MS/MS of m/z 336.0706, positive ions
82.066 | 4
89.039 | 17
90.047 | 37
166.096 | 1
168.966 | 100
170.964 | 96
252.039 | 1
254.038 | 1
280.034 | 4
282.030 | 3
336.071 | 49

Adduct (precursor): [M+H]+
Which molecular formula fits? C15H18BrN3O
Interpreted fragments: 168.966 C7H6Br+; 90.047 C7H6+; 89.039 C7H5+; 82.066 C5H8N+
What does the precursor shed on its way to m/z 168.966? C8H13N3O
Annotated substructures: tertiary amine; benzene ring; piperidine; aryl bromide
Give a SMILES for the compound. Cc1noc(C2CCN(Cc3ccccc3Br)CC2)n1
Instrument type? Bruker timsTOF Pro 2
Energy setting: stepped 20/40/60 eV
CCS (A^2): 165.6
